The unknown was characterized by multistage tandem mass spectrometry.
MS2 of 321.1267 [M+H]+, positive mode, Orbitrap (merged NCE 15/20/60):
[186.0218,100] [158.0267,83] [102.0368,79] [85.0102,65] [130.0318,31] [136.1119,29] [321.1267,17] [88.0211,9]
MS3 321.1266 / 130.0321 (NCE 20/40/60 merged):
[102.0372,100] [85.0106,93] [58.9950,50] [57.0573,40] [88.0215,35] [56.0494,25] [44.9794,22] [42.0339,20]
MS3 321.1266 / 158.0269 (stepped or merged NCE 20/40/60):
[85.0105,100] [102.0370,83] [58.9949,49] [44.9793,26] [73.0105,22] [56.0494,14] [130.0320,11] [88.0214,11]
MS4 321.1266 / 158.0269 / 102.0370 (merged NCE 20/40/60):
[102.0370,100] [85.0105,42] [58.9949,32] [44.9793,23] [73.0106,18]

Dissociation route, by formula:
C16H21N2O3S+, minus C11H13NO2 gives C5H8NOS+
C16H21N2O3S+, minus C10H13NO gives C6H8NO2S+, minus C2O2 gives C4H8NS+
Give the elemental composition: C16H20N2O3S. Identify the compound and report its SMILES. Cc1cc(C)c(NC(=O)CN2C(=O)CSC(C)C2=O)c(C)c1.
